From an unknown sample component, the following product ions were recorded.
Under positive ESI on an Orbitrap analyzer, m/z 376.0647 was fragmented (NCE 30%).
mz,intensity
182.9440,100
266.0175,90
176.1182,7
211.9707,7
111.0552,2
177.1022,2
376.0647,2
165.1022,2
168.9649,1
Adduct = [M+H]+
Formula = C17H18BrN3O2
Name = 3-{[1-(3-bromobenzoyl)pyrrolidin-3-yl]methoxy}-6-methylpyridazine
Smiles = Cc1ccc(OCC2CCN(C(=O)c3cccc(Br)c3)C2)nn1
